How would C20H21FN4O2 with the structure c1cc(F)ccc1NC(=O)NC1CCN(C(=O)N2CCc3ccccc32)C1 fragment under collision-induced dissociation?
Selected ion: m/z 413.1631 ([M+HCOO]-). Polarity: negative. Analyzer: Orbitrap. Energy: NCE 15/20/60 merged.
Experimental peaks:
- Intense (30-100%): 110.0407 367.1573
- Moderate (5-30%): 44.9977 248.0833
